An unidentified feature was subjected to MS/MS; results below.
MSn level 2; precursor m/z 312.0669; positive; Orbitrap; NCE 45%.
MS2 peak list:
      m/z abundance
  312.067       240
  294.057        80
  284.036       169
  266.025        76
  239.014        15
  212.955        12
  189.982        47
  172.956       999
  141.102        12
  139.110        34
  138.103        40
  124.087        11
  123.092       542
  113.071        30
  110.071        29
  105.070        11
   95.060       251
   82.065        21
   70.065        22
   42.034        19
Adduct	[M+H]+
Neutral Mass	311.0592
Precursor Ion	C14H16Cl2N3O+
Fragments	172.956 C7H3Cl2O+, 123.092 C7H11N2+, 95.060 C5H7N2+
Formula	C14H15Cl2N3O
Rdbe	8
Smiles	c1(C)c(NC(=O)c2c(Cl)cccc2Cl)c(C)nn1CC
